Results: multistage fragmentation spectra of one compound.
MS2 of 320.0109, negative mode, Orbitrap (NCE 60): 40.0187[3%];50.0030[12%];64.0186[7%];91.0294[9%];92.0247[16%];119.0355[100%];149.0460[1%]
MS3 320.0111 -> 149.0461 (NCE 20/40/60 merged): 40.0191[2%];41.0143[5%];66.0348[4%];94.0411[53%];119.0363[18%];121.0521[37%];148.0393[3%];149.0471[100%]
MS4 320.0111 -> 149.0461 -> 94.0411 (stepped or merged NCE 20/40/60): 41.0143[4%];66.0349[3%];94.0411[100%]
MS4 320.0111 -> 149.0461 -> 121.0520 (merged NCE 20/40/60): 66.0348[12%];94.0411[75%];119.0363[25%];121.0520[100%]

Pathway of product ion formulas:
C13H8Cl2N5O- -(C7H3Cl2N)-> C6H5N4O- -(C2HNO)-> C4H4N3-
C13H8Cl2N5O- -(C7H3Cl2N)-> C6H5N4O- -(CO)-> C5H5N4-
ADDUCT: [M-H]-
FORMULA: C13H9Cl2N5O
SMILES: O=C(NCc1ccc(Cl)cc1Cl)c1ccc2nncn2n1
